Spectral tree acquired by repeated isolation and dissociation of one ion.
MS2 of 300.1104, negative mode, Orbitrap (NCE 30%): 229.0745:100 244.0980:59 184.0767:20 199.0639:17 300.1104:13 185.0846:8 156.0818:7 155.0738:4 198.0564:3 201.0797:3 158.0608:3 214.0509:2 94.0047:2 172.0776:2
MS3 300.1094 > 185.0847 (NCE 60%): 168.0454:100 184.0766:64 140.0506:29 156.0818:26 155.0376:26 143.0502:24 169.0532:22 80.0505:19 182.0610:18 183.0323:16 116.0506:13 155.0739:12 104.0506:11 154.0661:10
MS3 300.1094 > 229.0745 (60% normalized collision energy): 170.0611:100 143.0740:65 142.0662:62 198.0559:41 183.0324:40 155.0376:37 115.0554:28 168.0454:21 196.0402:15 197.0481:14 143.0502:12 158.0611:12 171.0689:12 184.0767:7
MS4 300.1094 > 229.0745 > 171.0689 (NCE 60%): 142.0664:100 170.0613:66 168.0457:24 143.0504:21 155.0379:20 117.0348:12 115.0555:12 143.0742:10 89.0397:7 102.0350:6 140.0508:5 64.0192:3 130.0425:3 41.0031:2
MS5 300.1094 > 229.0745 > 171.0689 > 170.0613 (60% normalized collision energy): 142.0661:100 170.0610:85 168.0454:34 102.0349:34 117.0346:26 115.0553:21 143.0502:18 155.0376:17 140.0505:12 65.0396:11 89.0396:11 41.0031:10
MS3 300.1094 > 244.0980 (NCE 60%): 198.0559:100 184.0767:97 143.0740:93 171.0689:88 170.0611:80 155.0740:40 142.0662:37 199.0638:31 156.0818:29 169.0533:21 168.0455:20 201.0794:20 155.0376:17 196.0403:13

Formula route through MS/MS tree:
C14H14N5O3- -(C2H3N4O2)-> C12H11NO-
1. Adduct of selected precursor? [M-H]-
2. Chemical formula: C14H15N5O3
3. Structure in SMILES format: COC(=O)C1=C(C)Nc2nnnn2C1c1cccc(OC)c1
